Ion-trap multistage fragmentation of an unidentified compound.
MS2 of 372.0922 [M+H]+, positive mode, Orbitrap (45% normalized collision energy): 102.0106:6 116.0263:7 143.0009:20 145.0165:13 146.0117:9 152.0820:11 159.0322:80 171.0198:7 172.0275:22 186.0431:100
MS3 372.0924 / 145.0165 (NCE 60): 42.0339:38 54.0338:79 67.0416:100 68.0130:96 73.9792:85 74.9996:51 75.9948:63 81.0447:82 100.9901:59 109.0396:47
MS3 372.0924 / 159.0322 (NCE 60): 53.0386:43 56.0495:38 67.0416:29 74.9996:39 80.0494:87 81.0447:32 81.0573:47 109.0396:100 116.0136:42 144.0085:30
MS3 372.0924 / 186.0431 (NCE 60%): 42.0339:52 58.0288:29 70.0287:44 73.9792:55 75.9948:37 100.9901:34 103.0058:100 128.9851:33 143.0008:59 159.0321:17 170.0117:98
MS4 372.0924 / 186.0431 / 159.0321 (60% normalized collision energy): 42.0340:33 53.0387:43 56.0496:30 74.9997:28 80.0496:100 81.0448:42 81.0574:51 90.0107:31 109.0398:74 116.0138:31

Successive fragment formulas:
C16H17ClF2N3O3+, minus C11H11F2NO2 gives C5H6ClN2O+
C16H17ClF2N3O3+, minus C9H8F2O2 gives C7H9ClN3O+, minus CHN gives C6H8ClN2O+
Elemental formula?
C16H16ClF2N3O3
Structure, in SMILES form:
COc1ncc(Cl)c(N2CCOC(c3ccc(OC(F)F)cc3)C2)n1
